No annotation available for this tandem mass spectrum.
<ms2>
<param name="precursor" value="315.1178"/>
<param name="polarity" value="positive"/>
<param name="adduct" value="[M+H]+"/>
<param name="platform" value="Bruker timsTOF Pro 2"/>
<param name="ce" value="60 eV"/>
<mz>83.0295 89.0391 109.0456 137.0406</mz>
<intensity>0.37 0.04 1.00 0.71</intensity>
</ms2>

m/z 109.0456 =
C7H6F+
Which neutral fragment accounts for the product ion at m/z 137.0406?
C6H14N2O2S
Diagnostic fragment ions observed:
109.0456 = fluorobenzyl
Which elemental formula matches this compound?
C14H19FN2O3S
Give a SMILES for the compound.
Cc1ccc(C(=O)N2CCN(S(C)(=O)=O)C(C)C2)c(F)c1
